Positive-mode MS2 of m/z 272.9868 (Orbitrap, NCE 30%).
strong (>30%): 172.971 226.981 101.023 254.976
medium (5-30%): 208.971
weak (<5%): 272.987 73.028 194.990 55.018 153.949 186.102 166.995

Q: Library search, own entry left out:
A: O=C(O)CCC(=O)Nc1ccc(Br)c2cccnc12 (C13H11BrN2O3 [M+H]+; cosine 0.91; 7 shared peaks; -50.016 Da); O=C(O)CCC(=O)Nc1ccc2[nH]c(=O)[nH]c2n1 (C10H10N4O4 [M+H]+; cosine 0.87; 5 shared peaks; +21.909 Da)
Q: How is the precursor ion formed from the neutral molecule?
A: [M+H]+
Q: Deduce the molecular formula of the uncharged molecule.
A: C9H9BrN2O3
Q: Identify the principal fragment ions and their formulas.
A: 254.976 C9H8BrN2O2+; 226.981 C8H8BrN2O+; 208.971 C8H6BrN2+; 172.971 C5H6BrN2+; 101.023 C4H5O3+; 73.028 C3H5O2+; 55.018 C3H3O+
Q: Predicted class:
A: N-arylamides
Q: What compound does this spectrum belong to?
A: Bikinin
Q: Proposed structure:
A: O=C(O)CCC(=O)Nc1ccc(Br)cn1
